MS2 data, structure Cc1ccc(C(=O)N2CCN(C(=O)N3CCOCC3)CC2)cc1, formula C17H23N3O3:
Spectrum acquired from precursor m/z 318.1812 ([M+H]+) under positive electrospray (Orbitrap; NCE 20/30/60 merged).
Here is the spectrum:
strong (>30%): 119.0488 [C8H7O+]
medium (5-30%): 70.0284 [C3H4NO+] 91.0538 [C7H7+] 109.0644 114.0546 [C5H8NO2+] 119.0593 249.1234 318.1808 [C17H24N3O3+]
